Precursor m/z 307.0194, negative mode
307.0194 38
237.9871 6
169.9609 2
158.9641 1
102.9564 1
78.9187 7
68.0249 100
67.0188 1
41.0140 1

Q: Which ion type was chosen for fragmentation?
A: [M-H]-
Q: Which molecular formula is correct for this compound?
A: C12H13BrN4O
Q: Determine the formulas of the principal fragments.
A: 237.9871 C10H9BrNO-; 78.9187 Br-; 68.0249 C2H2N3-
Q: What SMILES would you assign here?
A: CC(CC(=O)Nc1ccc(Br)cc1)n1cncn1
Q: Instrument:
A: Orbitrap ID-X, MSn scans merged into one pseudo-MS2
Q: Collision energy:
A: merged NCE 20/30/40/60
